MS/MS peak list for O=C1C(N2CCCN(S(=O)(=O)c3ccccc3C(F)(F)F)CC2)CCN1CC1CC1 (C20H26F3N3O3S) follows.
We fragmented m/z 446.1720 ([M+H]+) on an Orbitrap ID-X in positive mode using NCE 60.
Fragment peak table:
55.0543	45
56.0495	35
58.0652	26
70.0651	31
82.0652	15
83.0729	15
84.0808	100
96.0808	15
99.0917	28
125.1074	17
195.1495	21
335.1038	79
